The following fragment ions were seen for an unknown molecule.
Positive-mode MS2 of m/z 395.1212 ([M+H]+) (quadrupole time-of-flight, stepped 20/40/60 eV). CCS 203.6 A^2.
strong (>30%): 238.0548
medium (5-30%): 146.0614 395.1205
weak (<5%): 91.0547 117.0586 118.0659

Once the [M+H]+ adduct is accounted for, M = 395.1212 - 1.0073 = 394.1139 Da.
Mass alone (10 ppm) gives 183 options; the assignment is C17H22N4O3S2, error +1.5 ppm, RDBE 9.
Can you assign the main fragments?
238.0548 C11H12NO3S+, loss of C6H11N3S
146.0614 C9H8NO+, loss of C8H15N3O2S2
Pieces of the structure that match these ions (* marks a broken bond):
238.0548 *C(=O)c1ccc(N2CCCS2(=O)=O)cc1C
Pretty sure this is Cc1cc(N2CCCS2(=O)=O)ccc1C(=O)Nc1nnc(C(C)(C)C)s1 - formula checks out as C17H22N4O3S2.
